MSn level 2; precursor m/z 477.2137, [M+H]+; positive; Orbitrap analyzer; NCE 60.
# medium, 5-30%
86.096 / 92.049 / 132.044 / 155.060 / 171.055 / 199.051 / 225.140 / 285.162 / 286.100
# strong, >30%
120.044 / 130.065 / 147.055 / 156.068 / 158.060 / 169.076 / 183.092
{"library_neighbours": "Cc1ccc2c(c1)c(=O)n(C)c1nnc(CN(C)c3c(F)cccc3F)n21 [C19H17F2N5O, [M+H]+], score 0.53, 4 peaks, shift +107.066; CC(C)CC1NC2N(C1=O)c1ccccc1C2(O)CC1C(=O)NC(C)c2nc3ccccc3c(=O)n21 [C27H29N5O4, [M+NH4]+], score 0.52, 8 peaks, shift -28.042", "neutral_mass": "476.2060", "formula": "C26H28N4O5", "precursor_ion": "C26H29N4O5+", "rdbe": "15", "smiles": "COC(=O)C(CC1(O)c2ccccc2N2C(=O)C(CC(C)C)NC21)n1cnc2ccccc2c1=O"}
